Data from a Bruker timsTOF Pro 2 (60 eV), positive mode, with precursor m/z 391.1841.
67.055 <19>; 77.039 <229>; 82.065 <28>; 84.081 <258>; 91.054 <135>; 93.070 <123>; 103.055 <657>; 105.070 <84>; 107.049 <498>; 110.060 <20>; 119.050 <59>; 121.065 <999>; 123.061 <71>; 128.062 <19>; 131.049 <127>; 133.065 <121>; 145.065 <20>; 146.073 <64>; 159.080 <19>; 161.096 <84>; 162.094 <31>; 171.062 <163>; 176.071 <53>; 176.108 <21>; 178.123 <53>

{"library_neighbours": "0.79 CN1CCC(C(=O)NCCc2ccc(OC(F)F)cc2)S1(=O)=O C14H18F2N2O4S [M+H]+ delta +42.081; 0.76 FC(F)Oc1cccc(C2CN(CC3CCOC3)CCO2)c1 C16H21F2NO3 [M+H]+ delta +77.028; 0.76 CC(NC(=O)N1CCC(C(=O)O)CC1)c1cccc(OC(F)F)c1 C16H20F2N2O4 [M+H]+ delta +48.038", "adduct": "[M+H]+", "neutral_mass": "390.1755", "formula": "C21H24F2N2O3", "precursor_ion": "C21H25F2N2O3+", "smiles": "CC(NC(=O)N1CCC(c2ccc(O)cc2)CC1)c1cccc(OC(F)F)c1"}
